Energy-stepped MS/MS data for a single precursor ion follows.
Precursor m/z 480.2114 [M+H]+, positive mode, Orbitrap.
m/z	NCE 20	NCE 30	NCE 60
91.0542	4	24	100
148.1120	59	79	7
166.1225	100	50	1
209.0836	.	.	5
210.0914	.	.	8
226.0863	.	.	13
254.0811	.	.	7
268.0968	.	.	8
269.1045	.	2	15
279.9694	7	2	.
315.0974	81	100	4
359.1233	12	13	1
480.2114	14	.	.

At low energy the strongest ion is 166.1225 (C10H16NO+), but at high energy 91.0542 (C7H7+) outgrows it.
Fragments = 359.1233 C18H19N2O6+, 315.0974 C16H15N2O5+, 269.1045 C16H15NO3+, 226.0863 C14H12NO2+, 166.1225 C10H16NO+, 148.1120 C10H14N+, 91.0542 C7H7+
Formula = C26H29N3O6
Class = Organoheterocyclic compounds > Pyridines and derivatives > Hydropyridines
Name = Nicardipine
Smiles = COC(=O)C1=C(C)NC(C)=C(C(=O)OCCN(C)Cc2ccccc2)C1c1cccc([N+](=O)[O-])c1
